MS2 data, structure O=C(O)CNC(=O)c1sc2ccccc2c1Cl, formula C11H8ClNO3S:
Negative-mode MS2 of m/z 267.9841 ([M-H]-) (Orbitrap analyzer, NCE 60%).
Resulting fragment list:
  41.9982 (100) CNO-
  100.0038 (26) C3H2NO3-
  166.9725 (21) C8H4ClS-
  56.0139 (9) C2H2NO-
  133.0115 (7) C8H5S-
  72.0088 (2) C2H2NO2-
